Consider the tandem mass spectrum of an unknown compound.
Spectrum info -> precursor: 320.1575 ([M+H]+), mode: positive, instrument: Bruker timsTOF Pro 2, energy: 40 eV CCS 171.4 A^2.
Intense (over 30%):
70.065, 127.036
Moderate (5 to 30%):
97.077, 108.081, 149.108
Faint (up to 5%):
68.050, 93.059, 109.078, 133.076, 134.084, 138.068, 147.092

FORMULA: C17H19F2N3O
SMILES: Cc1n[nH]c(C)c1C1CCCN1C(=O)Cc1ccc(F)c(F)c1
